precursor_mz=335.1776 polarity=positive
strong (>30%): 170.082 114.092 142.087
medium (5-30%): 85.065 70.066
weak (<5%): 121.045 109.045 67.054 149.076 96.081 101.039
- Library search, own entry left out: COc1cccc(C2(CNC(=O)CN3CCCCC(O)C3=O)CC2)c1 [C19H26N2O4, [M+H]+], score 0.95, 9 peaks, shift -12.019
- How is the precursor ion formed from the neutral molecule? [M+H]+
- Elemental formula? C18H23FN2O3
- In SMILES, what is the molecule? O=C(CN1CCCCC(O)C1=O)NCC1(c2ccc(F)cc2)CC1
- Which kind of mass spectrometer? Bruker timsTOF Pro 2
- Which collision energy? stepped 20/40/60 eV
- Collision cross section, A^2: 177.2
